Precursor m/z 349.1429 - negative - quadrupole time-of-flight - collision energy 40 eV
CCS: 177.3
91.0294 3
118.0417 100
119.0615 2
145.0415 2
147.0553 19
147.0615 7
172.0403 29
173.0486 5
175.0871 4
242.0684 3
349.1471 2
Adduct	[M-H]-
Neutral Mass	350.1491
Candidate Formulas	C18H18N6O2 (+3.0 ppm), C14H24ClFN4O3 (-5.5 ppm), C23H18N4 (-8.5 ppm); 72 CHNOPSFCl formulas within 10 ppm
Formula	C18H18N6O2
Fragments	175.0871 C10H11N2O-, 173.0486 C8H5N4O-, 172.0403 C10H6NO2-, 147.0553 C8H7N2O-, 118.0417 C6H4N3-
Smiles	O=C(NCc1nnc2ccccn12)C1CCCN1C(=O)c1ccccn1
